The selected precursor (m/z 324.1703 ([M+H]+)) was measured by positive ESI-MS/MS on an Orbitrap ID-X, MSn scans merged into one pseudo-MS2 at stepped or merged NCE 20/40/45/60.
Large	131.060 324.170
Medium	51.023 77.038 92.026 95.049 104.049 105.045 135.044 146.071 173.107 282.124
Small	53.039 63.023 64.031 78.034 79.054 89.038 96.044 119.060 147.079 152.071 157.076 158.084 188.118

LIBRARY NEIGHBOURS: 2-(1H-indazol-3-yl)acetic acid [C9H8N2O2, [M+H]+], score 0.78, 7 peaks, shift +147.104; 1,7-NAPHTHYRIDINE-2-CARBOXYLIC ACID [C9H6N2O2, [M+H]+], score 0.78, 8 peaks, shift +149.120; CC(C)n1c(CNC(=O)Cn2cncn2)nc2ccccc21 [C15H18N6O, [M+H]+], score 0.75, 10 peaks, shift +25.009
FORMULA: C19H21N3O2
FRAGMENTS: 135.044 C8H7O2+, 131.060 C8H7N2+, 104.049 C7H6N+
SMILES: COc1ccccc1C(=O)NCc1ccc2c(c1)ncn2C(C)C
NAME: 2-METHOXY-N-{[1-(PROPAN-2-YL)-1H-1,3-BENZODIAZOL-5-YL]METHYL}BENZAMIDE
